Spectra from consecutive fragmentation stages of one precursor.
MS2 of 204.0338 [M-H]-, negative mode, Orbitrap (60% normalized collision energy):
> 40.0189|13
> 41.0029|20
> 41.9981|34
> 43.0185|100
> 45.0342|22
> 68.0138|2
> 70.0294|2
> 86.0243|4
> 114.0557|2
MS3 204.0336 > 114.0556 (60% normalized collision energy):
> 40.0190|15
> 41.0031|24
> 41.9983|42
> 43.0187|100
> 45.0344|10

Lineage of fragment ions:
C7H10NO4S- -(C2H2O2S)-> C5H8NO2-
Write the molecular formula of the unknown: C7H11NO4S. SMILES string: CCOC(=O)N1CSCC1C(=O)O. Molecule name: Telmesteine.
